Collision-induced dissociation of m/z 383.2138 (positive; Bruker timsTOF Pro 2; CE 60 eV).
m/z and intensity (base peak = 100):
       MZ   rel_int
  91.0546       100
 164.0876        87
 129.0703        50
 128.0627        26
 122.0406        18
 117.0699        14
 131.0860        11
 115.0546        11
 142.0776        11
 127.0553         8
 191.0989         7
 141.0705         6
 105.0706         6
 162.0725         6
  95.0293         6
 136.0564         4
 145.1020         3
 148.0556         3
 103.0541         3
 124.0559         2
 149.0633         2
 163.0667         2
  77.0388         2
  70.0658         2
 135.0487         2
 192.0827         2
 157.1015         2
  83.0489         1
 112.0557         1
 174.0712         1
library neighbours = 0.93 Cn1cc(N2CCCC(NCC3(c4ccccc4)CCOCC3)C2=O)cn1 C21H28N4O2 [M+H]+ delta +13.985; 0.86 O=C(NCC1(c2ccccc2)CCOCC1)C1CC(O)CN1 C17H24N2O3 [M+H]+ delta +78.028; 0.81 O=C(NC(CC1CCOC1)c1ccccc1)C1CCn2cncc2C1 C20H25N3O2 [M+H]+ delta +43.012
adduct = [M+H]+
formula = C23H27FN2O2
precursor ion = C23H28FN2O2+
name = 1-(3-fluorophenyl)-3-{[(4-phenyloxan-4-yl)methyl]amino}piperidin-2-one
smiles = O=C1C(NCC2(c3ccccc3)CCOCC2)CCCN1c1cccc(F)c1
